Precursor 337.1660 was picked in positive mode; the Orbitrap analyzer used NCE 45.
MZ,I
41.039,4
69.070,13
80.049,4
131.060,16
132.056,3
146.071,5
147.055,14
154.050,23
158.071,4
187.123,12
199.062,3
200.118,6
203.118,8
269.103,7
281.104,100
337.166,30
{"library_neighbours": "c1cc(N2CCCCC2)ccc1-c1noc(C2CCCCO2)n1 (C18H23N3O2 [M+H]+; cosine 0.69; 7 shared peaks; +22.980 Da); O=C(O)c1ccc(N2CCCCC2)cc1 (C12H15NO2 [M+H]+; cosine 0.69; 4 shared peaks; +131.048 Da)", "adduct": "[M+H]+", "formula": "C19H20N4O2", "groups": "aniline nitrogen, benzene ring, piperidine", "smiles": "c1cc(N2CCCCC2)ccc1-c1noc(-c2cc(C3CC3)on2)n1"}
